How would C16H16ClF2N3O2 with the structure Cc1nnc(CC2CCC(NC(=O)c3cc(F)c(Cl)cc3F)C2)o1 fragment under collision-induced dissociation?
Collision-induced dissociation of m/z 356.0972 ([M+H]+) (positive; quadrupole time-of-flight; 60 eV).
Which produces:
mz,intensity,formula
65.0386,4,C5H5+
67.0542,24,C5H7+
77.0386,3,C6H5+
79.0541,7,C6H7+
81.0702,10,C6H9+
96.9841,9,
99.0557,28,C4H7N2O+
112.0121,5,C6H2F2+
146.9812,67,C6H2ClF2+
165.1024,3,C9H13N2O+
174.9760,100,C7H2ClF2O+
